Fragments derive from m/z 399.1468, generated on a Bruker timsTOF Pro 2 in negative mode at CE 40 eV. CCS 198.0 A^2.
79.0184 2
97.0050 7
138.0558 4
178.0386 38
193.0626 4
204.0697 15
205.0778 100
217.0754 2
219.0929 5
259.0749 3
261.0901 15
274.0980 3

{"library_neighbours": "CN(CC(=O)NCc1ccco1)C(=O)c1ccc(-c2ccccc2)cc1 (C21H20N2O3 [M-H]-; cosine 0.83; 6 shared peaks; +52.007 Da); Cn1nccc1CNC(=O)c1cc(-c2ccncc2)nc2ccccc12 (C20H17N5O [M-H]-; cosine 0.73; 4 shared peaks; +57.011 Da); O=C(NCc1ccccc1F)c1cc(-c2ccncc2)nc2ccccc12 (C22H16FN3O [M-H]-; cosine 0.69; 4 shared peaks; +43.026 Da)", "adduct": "[M-H]-", "formula": "C23H20N4O3", "rdbe": "16", "smiles": "CN(CC(=O)NCc1ccco1)C(=O)c1cc(-c2cccnc2)nc2ccccc12"}
